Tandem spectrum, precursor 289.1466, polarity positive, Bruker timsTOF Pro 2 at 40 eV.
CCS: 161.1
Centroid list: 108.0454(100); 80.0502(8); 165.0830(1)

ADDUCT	[M+H]+
FORMULA	C15H17FN4O
SMILES	Cn1cccc1C(=O)N1CCN(c2ccc(F)cn2)CC1
